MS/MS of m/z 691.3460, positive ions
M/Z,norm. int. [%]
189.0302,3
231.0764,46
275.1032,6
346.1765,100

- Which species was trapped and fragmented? [2M+H]+
- Top-ranked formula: C18H23N3O4
- SMILES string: c1(=O)[nH]c2cc(C(=O)N3CCOC(CC)C3)ccc2c(=O)n1C(C)C
- MS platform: Bruker timsTOF Pro 2
- Collision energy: stepped 20/40/60 eV
- Collision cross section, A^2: 265.1
